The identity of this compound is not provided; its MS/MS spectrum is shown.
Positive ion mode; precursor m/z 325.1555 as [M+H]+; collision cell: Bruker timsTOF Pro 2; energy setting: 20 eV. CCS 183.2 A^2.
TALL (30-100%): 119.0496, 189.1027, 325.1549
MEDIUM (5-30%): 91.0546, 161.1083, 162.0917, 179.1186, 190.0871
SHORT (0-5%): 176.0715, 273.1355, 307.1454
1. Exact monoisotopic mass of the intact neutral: 324.1474
2. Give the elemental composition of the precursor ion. C19H21N2O3+
3. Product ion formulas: 307.1454 C19H19N2O2+; 190.0871 C11H12NO2+; 189.1027 C11H13N2O+; 179.1186 C10H15N2O+; 162.0917 C10H12NO+; 161.1083 C10H13N2+; 119.0496 C8H7O+; 91.0546 C7H7+
4. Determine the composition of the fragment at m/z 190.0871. C11H12NO2+
5. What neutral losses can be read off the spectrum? H2O (water) to 307.1454
6. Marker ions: 91.0546 = benzyl/tropylium
7. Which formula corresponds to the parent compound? C19H20N2O3
8. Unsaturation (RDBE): 11
9. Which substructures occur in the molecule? amide; benzene ring
10. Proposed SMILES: c1(C(=O)NCCNC(=O)C2COc3ccccc32)cccc(C)c1
11. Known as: N-{2-[(2,3-dihydro-1-benzofuran-3-yl)formamido]ethyl}-3-methylbenzamide
